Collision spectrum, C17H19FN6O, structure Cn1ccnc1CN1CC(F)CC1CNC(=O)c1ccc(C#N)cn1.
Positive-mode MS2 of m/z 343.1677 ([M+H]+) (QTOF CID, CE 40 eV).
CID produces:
95.0608:999[C5H7N2+] 232.0885:81[C12H11FN3O+] 94.0655:36[C6H8N+] 114.0717:33[C6H9FN+] 102.0718:31[C5H9FN+] 261.1151:29[C13H14FN4O+] 131.0243:21[C7H3N2O+]
CCS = 181.5
